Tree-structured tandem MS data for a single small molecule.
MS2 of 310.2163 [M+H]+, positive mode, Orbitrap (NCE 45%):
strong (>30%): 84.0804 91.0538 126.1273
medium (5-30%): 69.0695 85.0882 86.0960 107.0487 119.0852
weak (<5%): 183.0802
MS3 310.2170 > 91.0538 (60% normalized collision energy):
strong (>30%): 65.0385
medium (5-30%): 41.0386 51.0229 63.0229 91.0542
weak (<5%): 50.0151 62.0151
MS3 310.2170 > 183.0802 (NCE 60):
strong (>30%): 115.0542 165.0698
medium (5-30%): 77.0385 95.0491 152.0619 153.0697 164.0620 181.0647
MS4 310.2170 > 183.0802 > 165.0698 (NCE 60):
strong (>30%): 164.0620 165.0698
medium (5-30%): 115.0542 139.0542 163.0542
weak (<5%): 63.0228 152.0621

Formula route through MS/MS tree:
C21H28NO+ -(C14H21NO)-> C7H7+
C21H28NO+ -(C8H17N)-> C13H11O+ -(H2O)-> C13H9+
Q: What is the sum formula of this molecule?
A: C21H27NO
Q: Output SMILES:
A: CC(COc1ccccc1Cc1ccccc1)N1CCCCC1
Q: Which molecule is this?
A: Benproperine
